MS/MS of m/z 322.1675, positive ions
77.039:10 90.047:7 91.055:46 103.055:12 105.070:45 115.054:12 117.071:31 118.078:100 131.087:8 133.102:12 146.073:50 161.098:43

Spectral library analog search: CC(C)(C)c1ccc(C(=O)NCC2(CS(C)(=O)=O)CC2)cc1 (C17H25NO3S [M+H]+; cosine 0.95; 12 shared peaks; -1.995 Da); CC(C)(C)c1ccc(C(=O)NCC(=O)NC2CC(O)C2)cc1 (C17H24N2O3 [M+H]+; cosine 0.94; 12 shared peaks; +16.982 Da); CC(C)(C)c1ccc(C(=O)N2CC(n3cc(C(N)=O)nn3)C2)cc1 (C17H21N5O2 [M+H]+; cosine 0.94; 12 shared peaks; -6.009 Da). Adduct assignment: [M+H]+. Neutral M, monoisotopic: 321.1590. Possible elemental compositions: C16H24N3O2P (-1.2 ppm), C12H21F2N5O3 (-3.2 ppm), C18H19N5O (+3.9 ppm); 24 CHNOPSFCl formulas within 10 ppm. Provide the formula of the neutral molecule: C18H19N5O. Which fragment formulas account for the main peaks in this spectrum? 161.098 C11H13O+, 133.102 C10H13+, 131.087 C10H11+, 118.078 C9H10+, 117.071 C9H9+, 115.054 C9H7+, 77.039 C6H5+. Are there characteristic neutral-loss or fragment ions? 77.039 = phenyl. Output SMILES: CC(C)(C)c1ccc(C(=O)Nc2cnn(-c3ncccn3)c2)cc1. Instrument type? Bruker timsTOF Pro 2. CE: 60 eV.
